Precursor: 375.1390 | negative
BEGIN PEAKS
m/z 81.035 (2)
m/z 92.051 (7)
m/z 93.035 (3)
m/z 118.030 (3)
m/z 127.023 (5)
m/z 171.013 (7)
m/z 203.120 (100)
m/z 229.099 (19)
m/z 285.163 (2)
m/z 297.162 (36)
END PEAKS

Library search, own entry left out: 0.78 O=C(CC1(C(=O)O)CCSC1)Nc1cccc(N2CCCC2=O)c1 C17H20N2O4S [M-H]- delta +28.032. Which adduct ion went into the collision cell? [M-H]-. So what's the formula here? C19H24N2O4S. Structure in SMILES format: O=C(CC1(C(=O)O)CCSC1)Nc1ccc(C(=O)NC2CCCC2)cc1. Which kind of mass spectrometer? Bruker timsTOF Pro 2. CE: 40 eV. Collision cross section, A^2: 202.6.
